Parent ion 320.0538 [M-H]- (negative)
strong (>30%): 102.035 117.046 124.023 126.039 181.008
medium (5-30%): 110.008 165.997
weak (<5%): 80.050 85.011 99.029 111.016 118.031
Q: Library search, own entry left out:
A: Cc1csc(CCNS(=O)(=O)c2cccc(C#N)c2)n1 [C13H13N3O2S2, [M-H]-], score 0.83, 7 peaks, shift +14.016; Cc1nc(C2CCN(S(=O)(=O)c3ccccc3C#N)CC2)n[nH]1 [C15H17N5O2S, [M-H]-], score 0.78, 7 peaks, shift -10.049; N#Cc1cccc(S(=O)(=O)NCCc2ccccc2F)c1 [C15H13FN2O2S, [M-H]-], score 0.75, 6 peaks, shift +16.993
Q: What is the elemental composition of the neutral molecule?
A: C14H15N3O2S2
Q: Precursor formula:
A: C14H14N3O2S2-
Q: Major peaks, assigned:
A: 181.008 C7H5N2O2S-; 165.997 C7H4NO2S-; 126.039 C6H8NS-; 124.023 C6H6NS-; 102.035 C7H4N-
Q: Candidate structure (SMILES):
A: CCc1cnc(CCNS(=O)(=O)c2cccc(C#N)c2)s1
Q: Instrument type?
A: Bruker timsTOF Pro 2
Q: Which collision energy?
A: 40 eV
Q: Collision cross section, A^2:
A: 173.6
